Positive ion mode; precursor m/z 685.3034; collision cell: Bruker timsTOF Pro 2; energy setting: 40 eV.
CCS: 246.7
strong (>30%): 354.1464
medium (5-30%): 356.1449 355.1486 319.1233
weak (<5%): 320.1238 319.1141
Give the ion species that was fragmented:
[2M+Na]+
Top-ranked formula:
C14H25N3O4S
What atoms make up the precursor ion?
C28H50N6NaO8S2+
